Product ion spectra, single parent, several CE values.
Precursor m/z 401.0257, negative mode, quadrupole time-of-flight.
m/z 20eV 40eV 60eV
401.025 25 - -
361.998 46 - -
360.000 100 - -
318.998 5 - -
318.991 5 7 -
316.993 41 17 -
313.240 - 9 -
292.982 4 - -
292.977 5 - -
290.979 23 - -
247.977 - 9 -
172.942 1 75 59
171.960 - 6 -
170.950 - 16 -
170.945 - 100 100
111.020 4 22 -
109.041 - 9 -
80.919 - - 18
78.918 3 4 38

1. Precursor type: [M-H]-
2. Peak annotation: 316.993 C14H10BrN2O2-; 290.979 C12H8BrN2O2-; 170.945 C6H4BrO-; 78.918 Br-
3. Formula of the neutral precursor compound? C17H15BrN4O3
4. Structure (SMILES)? Cc1noc(C(C)NC(=O)c2ccc(Oc3ccc(Br)cc3)nc2)n1
